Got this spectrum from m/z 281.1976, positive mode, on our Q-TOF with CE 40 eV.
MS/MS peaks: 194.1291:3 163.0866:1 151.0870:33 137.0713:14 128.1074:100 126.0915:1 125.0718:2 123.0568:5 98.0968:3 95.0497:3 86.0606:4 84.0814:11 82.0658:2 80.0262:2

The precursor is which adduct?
[M+H]+
Which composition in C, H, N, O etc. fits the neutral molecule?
C14H24N4O2
Structure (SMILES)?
COc1ccc(CN(C)C(C)CN2CCOCC2)nn1
Identified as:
[(6-methoxypyridazin-3-yl)methyl](methyl)[1-(morpholin-4-yl)propan-2-yl]amine
